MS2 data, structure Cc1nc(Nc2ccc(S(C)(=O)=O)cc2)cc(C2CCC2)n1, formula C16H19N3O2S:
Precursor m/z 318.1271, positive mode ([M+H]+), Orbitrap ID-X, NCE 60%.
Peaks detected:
(211.110,100) | (290.096,51) | (243.100,6) | (206.118,3) | (210.102,3) | (170.084,3) | (169.076,2)
